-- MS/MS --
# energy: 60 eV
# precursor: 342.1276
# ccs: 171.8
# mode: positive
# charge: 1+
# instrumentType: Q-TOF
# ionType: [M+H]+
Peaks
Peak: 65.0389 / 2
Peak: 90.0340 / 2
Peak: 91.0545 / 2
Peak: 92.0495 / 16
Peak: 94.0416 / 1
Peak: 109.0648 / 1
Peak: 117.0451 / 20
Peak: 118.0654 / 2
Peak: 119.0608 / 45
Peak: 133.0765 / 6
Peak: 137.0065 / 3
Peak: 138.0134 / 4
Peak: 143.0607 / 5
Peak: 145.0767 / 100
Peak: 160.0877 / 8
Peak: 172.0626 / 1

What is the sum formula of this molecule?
C18H19N3O2S
Annotation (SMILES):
COc1cccc(SCC(=O)NCc2cn3c(C)cccc3n2)c1
